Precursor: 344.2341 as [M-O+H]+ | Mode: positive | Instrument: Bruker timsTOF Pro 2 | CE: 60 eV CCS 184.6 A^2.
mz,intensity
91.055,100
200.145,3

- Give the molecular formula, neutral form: C20H29N3O3
- For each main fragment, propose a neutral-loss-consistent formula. 91.055 C7H7+
- Compute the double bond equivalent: 8
- Structure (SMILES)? COCC1(C(N)=O)CCCN1C(=O)c1cccc(CN2CCCCC2)c1
